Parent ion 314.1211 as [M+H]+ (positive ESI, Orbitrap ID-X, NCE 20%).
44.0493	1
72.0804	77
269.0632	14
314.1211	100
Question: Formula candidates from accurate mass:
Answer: C18H19NO2S (+0.6 ppm), C8H17F2N7O2S (+1.8 ppm), C12H22Cl2FN3O (+4.6 ppm), C9H20ClN5O5 (-4.7 ppm); 18 CHNOPSFCl formulas within 5 ppm
Question: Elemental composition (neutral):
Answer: C18H19NO2S
Question: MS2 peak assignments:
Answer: 269.0632 C16H13O2S+, 72.0804 C4H10N+
Question: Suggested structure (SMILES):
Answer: CN(C)CCOc1ccc2c(c1)Sc1ccccc1CC2=O
